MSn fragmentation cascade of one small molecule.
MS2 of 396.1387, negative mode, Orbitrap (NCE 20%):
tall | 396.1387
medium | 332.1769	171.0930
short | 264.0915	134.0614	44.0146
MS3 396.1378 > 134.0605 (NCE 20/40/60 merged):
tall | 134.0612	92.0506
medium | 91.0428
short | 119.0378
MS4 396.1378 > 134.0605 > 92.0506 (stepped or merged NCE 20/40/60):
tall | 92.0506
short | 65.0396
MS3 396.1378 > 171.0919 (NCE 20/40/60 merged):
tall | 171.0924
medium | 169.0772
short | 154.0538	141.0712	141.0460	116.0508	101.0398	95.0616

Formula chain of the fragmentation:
C21H22N3O3S- -(C10H11NO3S)-> C11H11N2-
{"adduct": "[M-H]-", "formula": "C21H23N3O3S", "smiles": "CC(=O)c1ccc(S(=O)(=O)NCCn2nc(C)c(-c3ccccc3)c2C)cc1"}
